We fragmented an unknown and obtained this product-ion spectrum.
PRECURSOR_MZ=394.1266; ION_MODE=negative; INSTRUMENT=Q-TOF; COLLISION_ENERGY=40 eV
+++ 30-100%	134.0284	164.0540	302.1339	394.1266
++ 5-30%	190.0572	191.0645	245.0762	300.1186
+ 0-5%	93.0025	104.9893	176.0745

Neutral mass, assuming [M-H]-: 394.1266 + 1.0073 = 395.1339 Da.
formula_candidates=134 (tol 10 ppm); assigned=C18H25N3O3S2; error=+0.4 ppm; rdbe=8
Subformula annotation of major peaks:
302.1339 C16H20N3OS-, loss of C2H4O2S
300.1186 C16H18N3OS-, loss of C2H6O2S
245.0762 C13H13N2OS-, loss of C5H11NO2S
191.0645 C10H11N2S-, loss of C8H13NO3S
190.0572 C10H10N2S-, loss of C8H14NO3S
164.0540 C9H10NS-, loss of C9H14N2O3S
134.0284 C4H8NO2S-, loss of C14H16N2OS
Annotation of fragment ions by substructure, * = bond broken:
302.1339 *N1CCCC(C(=O)Nc2sc3c(c2C#N)CCCCC3)C1
300.1186 *N1CCCC(C(=O)Nc2sc3c(c2C#N)CCCCC3)C1
191.0645 *Nc1sc2c(c1C#N)CCCCC2
190.0572 *Nc1sc2c(c1C#N)CCCCC2
Structure: CCS(=O)(=O)N1CCCC(C(=O)Nc2sc3c(c2C#N)CCCCC3)C1 (C18H25N3O3S2).
